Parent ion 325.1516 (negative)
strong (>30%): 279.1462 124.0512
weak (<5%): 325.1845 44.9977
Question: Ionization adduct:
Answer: [M+HCOO]-
Question: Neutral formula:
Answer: C13H20N4O3
Question: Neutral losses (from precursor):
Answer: CH2O2 (formic acid from the adduct) to 279.1462
Question: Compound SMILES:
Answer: COc1nccc(NC(=O)NC2CCOC(C)(C)C2)n1
Question: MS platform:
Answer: Orbitrap ID-X
Question: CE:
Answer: NCE 15
